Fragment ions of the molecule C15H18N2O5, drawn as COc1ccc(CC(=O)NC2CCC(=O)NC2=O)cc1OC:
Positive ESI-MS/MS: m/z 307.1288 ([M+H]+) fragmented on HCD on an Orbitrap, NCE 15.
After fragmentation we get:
Ion m/z: 151.075 129.066 196.097 262.107 84.045 179.068 110.071
I(rel): 100 64 22 6 5 3 2
